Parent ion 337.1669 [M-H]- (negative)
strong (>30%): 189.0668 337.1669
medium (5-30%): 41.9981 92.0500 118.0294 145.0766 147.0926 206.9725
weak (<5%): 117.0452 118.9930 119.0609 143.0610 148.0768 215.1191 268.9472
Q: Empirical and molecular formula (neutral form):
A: C19H22N4O2
Q: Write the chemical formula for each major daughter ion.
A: 189.0668 C10H9N2O2-; 147.0926 C9H11N2-; 145.0766 C9H9N2-; 143.0610 C9H7N2-; 119.0609 C7H7N2-; 118.0294 C7H4NO-; 92.0500 C6H6N-; 41.9981 CNO-
Q: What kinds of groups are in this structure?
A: amide; urea; benzene ring; pyridine; pyrrolidine
Q: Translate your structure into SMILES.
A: CCNC(=O)c1ccc(NC(=O)N2CCCC2c2cccnc2)cc1
Q: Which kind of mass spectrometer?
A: Orbitrap ID-X
Q: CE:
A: merged NCE 20/30/60
